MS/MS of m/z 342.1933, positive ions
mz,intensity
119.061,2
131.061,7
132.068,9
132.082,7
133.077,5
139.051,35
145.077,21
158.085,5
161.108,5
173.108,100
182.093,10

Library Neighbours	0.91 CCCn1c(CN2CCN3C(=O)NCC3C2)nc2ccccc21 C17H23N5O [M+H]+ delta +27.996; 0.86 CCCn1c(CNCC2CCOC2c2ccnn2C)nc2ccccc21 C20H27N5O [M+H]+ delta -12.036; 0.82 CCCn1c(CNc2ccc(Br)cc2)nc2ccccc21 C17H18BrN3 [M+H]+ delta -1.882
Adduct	[M+H]+
Candidate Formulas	C18H23N5O2 (+2.5 ppm), C14H28FNO7 (+3.1 ppm), C10H28ClN9S (-4.9 ppm), C13H21F2N9 (-8.1 ppm); 32 CHNOPSFCl formulas within 10 ppm
Formula	C18H23N5O2
Fragments	182.093 C8H12N3O2+, 173.108 C11H13N2+, 161.108 C10H13N2+, 158.085 C10H10N2+, 145.077 C9H9N2+, 139.051 C6H7N2O2+, 132.068 C8H8N2+, 131.061 C8H7N2+
Smiles	CCCn1c(CN2CCN3C(=O)C(=O)NCC3C2)nc2ccccc21
Instrument	Bruker timsTOF Pro 2
Collision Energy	40 eV
Ccs	177.6
